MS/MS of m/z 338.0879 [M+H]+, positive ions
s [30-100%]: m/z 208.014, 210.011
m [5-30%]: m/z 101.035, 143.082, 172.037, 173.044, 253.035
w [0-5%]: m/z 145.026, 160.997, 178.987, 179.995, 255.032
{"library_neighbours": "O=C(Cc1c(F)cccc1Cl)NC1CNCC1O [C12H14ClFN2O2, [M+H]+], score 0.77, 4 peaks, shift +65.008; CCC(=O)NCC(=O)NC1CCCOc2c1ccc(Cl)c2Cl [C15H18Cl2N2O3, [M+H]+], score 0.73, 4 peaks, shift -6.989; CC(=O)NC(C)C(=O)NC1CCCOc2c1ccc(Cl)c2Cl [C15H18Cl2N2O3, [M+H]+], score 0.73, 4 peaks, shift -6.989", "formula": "C13H15ClF3N3O2", "fragments": "253.035 C9H9ClF3N2O+, 178.987 C7H3ClF3+, 173.044 C8H6F3N+, 172.037 C8H5F3N+, 160.997 C7H4ClF2+, 145.026 C7H4F3+, 143.082 C6H11N2O2+, 101.035 C3H5N2O2+", "smiles": "CC(C)NC(=O)NC(=O)CNc1ccc(Cl)c(C(F)(F)F)c1", "instrument": "Bruker timsTOF Pro 2", "collision_energy": "20/40/60 eV combined", "ccs": "168.6"}
